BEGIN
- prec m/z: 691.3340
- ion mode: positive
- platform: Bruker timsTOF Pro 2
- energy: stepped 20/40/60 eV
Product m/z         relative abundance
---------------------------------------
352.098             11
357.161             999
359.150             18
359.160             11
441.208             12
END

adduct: [2M+Na]+
formula: C18H26N2O2S
